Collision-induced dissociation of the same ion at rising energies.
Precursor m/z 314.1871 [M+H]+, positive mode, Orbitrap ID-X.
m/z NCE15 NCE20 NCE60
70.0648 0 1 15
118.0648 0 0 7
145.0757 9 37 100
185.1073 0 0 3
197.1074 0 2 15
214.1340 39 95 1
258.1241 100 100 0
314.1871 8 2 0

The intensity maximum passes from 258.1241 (C14H16N3O2+) at low energy to 145.0757 (C9H9N2+) at high energy.
{"fragments": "258.1241 C14H16N3O2+, 214.1340 C13H16N3+, 197.1074 C13H13N2+, 145.0757 C9H9N2+, 70.0648 C4H8N+", "formula": "C18H23N3O2", "smiles": "CC(C)(C)OC(=O)N1CCCC1c1ncc(-c2ccccc2)[nH]1"}
